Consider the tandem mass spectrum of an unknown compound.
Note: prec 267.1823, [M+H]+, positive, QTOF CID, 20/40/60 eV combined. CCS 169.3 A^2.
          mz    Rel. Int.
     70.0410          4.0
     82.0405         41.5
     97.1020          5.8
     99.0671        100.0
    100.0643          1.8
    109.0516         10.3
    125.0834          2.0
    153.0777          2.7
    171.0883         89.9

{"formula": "C13H22N4O2", "smiles": "CC(OC1CCCCCC1)C(=O)NCc1nnc[nH]1", "name": "2-(cycloheptyloxy)-N-[(4H-1,2,4-triazol-3-yl)methyl]propanamide"}
